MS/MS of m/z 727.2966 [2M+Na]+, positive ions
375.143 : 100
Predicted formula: C19H20N4O3
Peak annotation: 375.143 C19H20N4NaO3+
Which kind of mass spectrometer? Bruker timsTOF Pro 2
Energy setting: 20 eV
CCS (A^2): 267.8
